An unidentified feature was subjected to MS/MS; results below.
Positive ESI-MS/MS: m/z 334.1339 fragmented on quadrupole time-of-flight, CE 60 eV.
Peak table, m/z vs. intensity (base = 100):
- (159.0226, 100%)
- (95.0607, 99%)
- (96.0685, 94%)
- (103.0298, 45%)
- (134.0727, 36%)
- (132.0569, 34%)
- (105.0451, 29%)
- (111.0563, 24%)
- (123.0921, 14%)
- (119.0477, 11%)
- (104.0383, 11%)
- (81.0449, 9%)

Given [M+H]+, one obtains M = 334.1339 - 1.0073 = 333.1266 Da.
Mass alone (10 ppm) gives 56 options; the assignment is C15H19N5O2S, error +2.0 ppm, RDBE 9.
Peak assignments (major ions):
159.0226 C5H7N2O2S+, loss of C10H13N3
134.0727 C7H8N3+, loss of C8H12N2O2S
103.0298 C6H3N2+, loss of C9H17N3O2S
96.0685 C5H8N2+, loss of C10H12N3O2S
95.0607 C5H7N2+, loss of C10H13N3O2S
This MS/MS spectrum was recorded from N#Cc1ccnc(N(C)S(=O)(=O)c2c(C)nn(C(C)C)c2C)c1, which has the formula C15H19N5O2S.
